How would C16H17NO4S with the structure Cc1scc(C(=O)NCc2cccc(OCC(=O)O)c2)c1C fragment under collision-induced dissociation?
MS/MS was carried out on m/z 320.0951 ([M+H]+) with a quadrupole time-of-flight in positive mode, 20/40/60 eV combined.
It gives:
S (30-100%): m/z 107.050 [C7H7O+] 165.055 [C9H9O3+] 139.022 [C7H7OS+] 320.096 [C16H18NO4S+]
M (5-30%): m/z 77.039 [C6H5+] 113.042 [C6H9S+] 274.090 [C15H16NO2S+] 79.054 [C6H7+]
W (0-5%): m/z 91.054 [C7H7+] 111.027 [C6H7S+] 121.065 [C8H9O+] 262.089 [C14H16NO2S+] 245.063 [C14H13O2S+] 137.061 [C8H9O2+]
Collision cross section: 173.5
